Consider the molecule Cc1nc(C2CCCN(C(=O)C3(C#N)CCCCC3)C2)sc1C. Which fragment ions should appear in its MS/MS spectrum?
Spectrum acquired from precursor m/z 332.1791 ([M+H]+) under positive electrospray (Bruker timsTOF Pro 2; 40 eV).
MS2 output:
m/e: 81.0711; 108.0818; 114.0381; 126.0383; 140.0536; 151.0460; 152.0535; 153.0610; 154.0690; 164.0539; 165.0614; 166.0686; 167.0765; 168.0841; 178.0691; 180.0846; 205.1346; 223.0914; 289.1740; 332.1795
Height: 7; 9; 3; 11; 9; 2; 4; 3; 4; 3; 14; 10; 8; 5; 4; 100; 4; 16; 3; 47
ion: C6H9+; C7H10N+; C5H8NS+; C6H8NS+; C7H10NS+; C8H9NS+; C8H10NS+; C8H11NS+; C8H12NS+; C9H10NS+; C9H11NS+; C9H12NS+; C9H13NS+; C9H14NS+; C10H12NS+; C10H14NS+; C12H17N2O+; C11H15N2OS+; C17H25N2S+; C18H26N3OS+
